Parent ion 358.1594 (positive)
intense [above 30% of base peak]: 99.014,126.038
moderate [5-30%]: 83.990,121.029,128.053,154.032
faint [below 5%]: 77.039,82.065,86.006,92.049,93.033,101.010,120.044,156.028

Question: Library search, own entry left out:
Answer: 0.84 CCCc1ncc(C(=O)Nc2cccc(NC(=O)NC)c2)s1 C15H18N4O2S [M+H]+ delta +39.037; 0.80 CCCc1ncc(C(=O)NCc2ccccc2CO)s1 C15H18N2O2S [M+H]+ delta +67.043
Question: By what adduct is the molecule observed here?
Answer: [M+H]+
Question: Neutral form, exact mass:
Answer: 357.1511
Question: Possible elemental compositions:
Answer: C13H22F3N3O5 (+2.7 ppm), C19H23N3O2S (+2.9 ppm), C11H27N5O4S2 (+4.7 ppm); 65 CHNOPSFCl formulas within 10 ppm
Question: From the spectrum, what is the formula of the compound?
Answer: C19H23N3O2S
Question: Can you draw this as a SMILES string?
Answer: CCCc1ncc(C(=O)Nc2ccc(C(=O)NC3CCCC3)cc2)s1
Question: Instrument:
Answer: Bruker timsTOF Pro 2
Question: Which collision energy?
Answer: 60 eV
Question: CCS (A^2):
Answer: 202.2
